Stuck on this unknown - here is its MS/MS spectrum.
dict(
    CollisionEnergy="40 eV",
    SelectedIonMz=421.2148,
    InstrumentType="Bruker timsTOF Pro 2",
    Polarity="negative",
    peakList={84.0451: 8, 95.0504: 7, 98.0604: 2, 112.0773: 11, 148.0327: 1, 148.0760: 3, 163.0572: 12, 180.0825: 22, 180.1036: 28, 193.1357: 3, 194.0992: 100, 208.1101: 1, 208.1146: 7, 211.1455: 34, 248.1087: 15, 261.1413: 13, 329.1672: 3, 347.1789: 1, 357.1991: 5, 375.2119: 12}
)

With [M+HCOO]- as the ion type, we get M = 421.2148 - 44.9982 = 376.2166.
10 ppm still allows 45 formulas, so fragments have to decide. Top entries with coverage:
C21H29FN2O3 +1.0 ppm, 100%
C15H30FN6O2P +3.7 ppm, 100%
C24H28N2O2 +4.0 ppm, 100%
C19H26F2N6 -5.6 ppm, 100%
Coverage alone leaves C21H29FN2O3 and C24H28N2O2 tied. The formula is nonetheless C21H29FN2O3 (+1.0 ppm, RDBE 8).
Consistent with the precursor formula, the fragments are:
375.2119 C21H28FN2O3-, loss of formic acid from the adduct (CH2O2)
261.1413 C15H18FN2O-, loss of C7H12O4
248.1087 C14H15FNO2-, loss of C8H15NO3
211.1455 C11H19N2O2-, loss of C11H11FO3
194.0992 C11H13FNO-, loss of C11H17NO4
180.1036 C10H14NO2-, loss of C12H16FNO3
180.0825 C10H11FNO-, loss of C12H19NO4
163.0572 C10H8FO-, loss of C12H22N2O4
112.0773 C6H10NO-, loss of C16H20FNO4
Product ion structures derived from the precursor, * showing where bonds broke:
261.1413 *NCC1(*)CCN(C(=O)CC(C)c2cccc(F)c2)C1
248.1087 *C1(O)CCN(C(=O)CC(C)c2cccc(F)c2)C1
211.1455 *N1CCC(O)(CNC(=O)CC2(C)CC2)C1
180.0825 *N(*)C(=O)CC(C)c1cccc(F)c1
ID: CC(CC(=O)N1CCC(O)(CNC(=O)CC2(C)CC2)C1)c1cccc(F)c1  FORMULA: C21H29FN2O3
